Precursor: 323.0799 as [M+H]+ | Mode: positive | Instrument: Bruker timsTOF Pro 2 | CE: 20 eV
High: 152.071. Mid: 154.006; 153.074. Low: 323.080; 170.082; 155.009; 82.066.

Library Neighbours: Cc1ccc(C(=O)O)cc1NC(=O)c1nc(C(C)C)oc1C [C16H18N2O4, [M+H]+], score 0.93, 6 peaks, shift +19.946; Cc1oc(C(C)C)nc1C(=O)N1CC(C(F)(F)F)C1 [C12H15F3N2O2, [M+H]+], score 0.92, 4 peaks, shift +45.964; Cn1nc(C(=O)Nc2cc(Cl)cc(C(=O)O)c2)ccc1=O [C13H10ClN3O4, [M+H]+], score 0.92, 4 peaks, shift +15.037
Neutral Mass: 322.0720
Candidate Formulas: C15H21Cl2FS (+0.4 ppm), C9H18F3N2O3PS (-0.5 ppm), C15H15ClN2O4 (+1.8 ppm), C13H17ClF2N2OS (+2.5 ppm), C12H22Cl2F2OS (-3.2 ppm); 86 CHNOPSFCl formulas within 10 ppm
Formula: C15H15ClN2O4
Precursor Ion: C15H16ClN2O4+
Smiles: c1(C(C)C)nc(C(=O)Nc2cc(Cl)cc(C(=O)O)c2)c(C)o1
Name: 3-chloro-5-[5-methyl-2-(propan-2-yl)-1,3-oxazole-4-amido]benzoic acid
